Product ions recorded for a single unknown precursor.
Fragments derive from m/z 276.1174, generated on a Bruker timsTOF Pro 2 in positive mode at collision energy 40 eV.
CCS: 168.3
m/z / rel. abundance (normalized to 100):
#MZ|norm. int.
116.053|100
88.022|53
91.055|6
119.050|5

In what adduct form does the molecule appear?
[M+H]+
Neutral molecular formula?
C14H17N3OS
Proposed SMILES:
Cc1cccc(-c2nc(CN3CCSCC3)no2)c1
